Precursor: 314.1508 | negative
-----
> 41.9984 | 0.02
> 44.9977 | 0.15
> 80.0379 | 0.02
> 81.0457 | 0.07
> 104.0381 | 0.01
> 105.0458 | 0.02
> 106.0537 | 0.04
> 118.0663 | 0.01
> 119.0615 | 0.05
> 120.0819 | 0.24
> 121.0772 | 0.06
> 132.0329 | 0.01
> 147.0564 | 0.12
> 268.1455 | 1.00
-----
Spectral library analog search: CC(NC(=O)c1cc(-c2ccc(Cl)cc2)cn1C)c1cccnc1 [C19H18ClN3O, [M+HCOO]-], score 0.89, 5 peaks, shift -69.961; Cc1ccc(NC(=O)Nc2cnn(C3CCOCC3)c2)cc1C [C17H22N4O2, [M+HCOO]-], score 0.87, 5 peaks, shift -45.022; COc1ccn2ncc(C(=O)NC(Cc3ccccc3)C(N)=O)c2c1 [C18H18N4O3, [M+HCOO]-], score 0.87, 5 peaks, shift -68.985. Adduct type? [M+HCOO]-. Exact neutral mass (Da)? 269.1528. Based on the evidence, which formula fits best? C16H19N3O. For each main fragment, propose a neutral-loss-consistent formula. 268.1455 C16H18N3O-; 147.0564 C8H7N2O-; 121.0772 C7H9N2-; 120.0819 C8H10N-; 81.0457 C4H5N2-. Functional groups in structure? amide; benzene ring; imidazole. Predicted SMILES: Cc1ccc(NC(=O)C2CC2c2cncn2C)cc1C. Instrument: Orbitrap ID-X, MSn scans merged into one pseudo-MS2. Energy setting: merged NCE 15/20/40/60.
